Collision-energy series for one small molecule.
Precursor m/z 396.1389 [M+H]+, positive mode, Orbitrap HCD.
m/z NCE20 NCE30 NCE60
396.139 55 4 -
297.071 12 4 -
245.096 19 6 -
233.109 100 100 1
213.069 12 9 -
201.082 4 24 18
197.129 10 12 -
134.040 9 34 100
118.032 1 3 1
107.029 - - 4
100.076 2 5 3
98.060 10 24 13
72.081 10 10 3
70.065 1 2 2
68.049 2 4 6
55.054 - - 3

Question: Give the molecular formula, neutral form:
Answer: C18H22FN3O4S
Question: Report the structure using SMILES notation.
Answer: COC1CC(C(=O)N2CCCC2)N(S(=O)(=O)Cc2cc(C#N)ccc2F)C1
